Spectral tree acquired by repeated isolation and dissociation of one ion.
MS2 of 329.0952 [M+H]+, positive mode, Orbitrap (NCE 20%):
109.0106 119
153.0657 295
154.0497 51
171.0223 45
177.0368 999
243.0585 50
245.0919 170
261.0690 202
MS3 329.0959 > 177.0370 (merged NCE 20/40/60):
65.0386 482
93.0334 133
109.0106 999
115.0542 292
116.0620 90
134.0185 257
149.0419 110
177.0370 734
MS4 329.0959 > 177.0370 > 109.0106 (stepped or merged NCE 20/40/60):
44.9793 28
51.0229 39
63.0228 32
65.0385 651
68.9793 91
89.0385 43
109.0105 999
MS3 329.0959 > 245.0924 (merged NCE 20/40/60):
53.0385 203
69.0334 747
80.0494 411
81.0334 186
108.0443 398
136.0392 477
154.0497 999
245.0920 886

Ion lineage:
C17H17N2O3S+ -(C7H8N2O2)-> C10H9OS+ -(C4H4O)-> C6H5S+
C17H17N2O3S+ -(C4H4S)-> C13H13N2O3+
formula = C17H16N2O3S
smiles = O=C(NCC(c1ccco1)c1cccs1)c1cc(C2CC2)on1
